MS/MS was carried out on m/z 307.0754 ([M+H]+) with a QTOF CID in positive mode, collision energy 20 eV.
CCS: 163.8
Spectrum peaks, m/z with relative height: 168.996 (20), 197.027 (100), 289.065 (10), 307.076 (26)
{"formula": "C14H14N2O4S", "precursor_ion": "C14H15N2O4S+", "rdbe": "9", "name": "2-(ethanesulfonyl)-N-(4-hydroxypyridin-3-yl)benzamide", "smiles": "O=S(=O)(CC)c1ccccc1C(=O)Nc1cnccc1O"}
